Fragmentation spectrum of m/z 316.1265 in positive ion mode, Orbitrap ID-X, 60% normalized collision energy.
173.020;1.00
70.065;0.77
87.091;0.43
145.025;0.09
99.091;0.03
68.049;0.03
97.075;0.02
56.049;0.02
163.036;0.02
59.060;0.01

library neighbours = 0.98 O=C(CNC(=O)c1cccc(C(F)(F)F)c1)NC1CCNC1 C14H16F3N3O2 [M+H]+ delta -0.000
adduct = [M+H]+
formula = C14H16F3N3O2
smiles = NC1CCN(C(=O)CNC(=O)c2cccc(C(F)(F)F)c2)C1
